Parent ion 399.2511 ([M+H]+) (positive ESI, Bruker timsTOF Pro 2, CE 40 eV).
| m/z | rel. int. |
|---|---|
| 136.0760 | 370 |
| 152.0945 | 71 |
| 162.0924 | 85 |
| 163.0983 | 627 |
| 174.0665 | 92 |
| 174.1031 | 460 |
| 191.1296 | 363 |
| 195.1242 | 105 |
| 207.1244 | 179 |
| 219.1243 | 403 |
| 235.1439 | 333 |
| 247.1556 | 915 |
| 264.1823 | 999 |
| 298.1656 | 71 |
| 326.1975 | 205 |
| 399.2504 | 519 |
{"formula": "C21H30N6O2", "smiles": "CN(C)C(=O)c1nc(C)c(C)c(N2CCC(NC(C)c3ccnc(OC)c3)C2)n1"}
